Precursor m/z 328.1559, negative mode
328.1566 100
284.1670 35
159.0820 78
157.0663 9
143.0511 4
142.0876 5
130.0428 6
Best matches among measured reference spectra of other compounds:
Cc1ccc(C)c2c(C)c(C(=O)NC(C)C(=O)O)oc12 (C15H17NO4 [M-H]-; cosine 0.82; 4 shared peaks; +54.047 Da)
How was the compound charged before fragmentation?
[M-H]-
Formula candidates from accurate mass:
C19H23NO4 (+1.4 ppm), C17H28FNS2 (-4.7 ppm), C12H28NO7P (+8.6 ppm), C15H19N7O2 (+9.6 ppm); 36 CHNOPSFCl formulas within 10 ppm
What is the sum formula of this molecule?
C19H23NO4
Identify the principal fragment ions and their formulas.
284.1670 C18H22NO2-; 159.0820 C11H11O-; 157.0663 C11H9O-; 142.0876 C7H12NO2-; 130.0428 C9H6O-
Which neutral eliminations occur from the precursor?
CO2 (carbon dioxide) to 284.1670
Deduced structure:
CC1CN(C(=O)C2CC23CCOc2ccccc23)CC1(C)C(=O)O
Instrument:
Bruker timsTOF Pro 2
CE:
stepped 20/40/60 eV
CCS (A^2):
180.5
